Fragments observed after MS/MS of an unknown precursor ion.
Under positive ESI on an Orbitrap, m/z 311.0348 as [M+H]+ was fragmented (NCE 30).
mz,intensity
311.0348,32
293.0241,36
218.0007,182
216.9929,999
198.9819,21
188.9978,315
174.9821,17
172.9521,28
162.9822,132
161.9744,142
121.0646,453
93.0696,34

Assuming [M+H]+, subtracting the adduct gives 311.0348 - 1.0073 = 310.0275 Da for the neutral.
Accurate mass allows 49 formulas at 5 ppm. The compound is C14H12Cl2N2O2 (-0.2 ppm, 9 rings plus double bonds).
Fragment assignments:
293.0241 C14H11Cl2N2O+, loss of water (H2O)
216.9929 C8H7Cl2N2O+, loss of C6H6O
188.9978 C7H7Cl2N2+, loss of C7H6O2
162.9822 C5H5Cl2N2+, loss of C9H8O2
161.9744 C8HClNO+, loss of C6H12ClNO
121.0646 C8H9O+, loss of C6H4Cl2N2O
93.0696 C7H9+, loss of C7H4Cl2N2O2
Here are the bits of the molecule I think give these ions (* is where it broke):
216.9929 *C(C)C(=O)Nc1ncc(Cl)cc1Cl
162.9822 *Nc1ncc(Cl)cc1Cl
121.0646 *C(C)Oc1ccccc1
The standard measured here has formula C14H12Cl2N2O2 and structure CC(Oc1ccccc1)C(=O)Nc1ncc(Cl)cc1Cl.
Stereoisomers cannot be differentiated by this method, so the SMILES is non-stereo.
